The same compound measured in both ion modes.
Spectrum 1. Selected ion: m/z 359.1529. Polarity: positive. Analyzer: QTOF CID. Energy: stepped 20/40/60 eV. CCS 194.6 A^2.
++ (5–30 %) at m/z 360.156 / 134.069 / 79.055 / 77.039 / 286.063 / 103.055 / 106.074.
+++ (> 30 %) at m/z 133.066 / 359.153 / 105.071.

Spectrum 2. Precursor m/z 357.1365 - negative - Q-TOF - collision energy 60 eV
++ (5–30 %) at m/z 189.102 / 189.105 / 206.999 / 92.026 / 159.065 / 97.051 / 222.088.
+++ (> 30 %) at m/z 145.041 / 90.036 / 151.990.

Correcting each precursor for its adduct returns 358.1456 from 359.1529 as [M+H]+; 358.1438 from 357.1365 as [M-H]-.
{"formula": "C20H23ClN2O2", "fragments": "from the [M+H]+ precursor, 286.063 C16H13ClNO2+, 133.066 C9H9O+, 105.071 C8H9+, 103.055 C8H7+, 77.039 C6H5+", "smiles": "CCN(CC)C(=O)c1ccc(NC(=O)c2cccc(C)c2C)cc1Cl", "name": "2-chloro-4-(2,3-dimethylbenzamido)-N,N-diethylbenzamide"}
